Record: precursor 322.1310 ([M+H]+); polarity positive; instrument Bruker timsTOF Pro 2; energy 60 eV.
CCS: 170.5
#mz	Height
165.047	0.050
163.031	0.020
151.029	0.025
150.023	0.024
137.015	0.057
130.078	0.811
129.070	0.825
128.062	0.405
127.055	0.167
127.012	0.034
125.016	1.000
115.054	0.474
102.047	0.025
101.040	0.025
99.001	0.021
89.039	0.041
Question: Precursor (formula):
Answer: C16H21ClN3O2+
Question: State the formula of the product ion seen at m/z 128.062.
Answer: C10H8+
Question: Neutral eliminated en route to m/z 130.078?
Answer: C6H11ClN3O2
Question: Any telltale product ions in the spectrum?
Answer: 125.016 = chlorobenzyl
Question: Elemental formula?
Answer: C16H20ClN3O2
Question: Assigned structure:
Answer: NC(=O)N1CCC(NC(=O)C2(Cc3ccccc3Cl)CC2)C1
